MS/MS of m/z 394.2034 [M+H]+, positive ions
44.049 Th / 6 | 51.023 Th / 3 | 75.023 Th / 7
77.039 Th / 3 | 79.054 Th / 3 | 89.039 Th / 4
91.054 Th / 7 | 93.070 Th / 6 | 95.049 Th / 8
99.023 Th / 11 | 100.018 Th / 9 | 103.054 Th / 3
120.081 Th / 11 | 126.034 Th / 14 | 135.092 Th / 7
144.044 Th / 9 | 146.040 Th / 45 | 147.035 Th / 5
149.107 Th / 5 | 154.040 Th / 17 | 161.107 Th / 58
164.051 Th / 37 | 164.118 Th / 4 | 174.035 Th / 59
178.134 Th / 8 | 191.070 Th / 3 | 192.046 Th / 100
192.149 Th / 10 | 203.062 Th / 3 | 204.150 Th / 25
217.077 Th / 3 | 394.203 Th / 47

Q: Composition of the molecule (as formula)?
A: C22H24FN5O
Q: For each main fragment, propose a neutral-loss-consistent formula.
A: 204.150 C12H18N3+; 174.035 C10H5FNO+; 161.107 C10H13N2+; 146.040 C9H5FN+; 126.034 C9H4N+
Q: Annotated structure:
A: Cc1nc(C2CCN(C(=O)c3cc(F)cc4cccnc34)CC2)c2n1CCNC2
Q: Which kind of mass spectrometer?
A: Orbitrap ID-X, MSn scans merged into one pseudo-MS2
Q: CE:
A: merged NCE 20/40/45/60
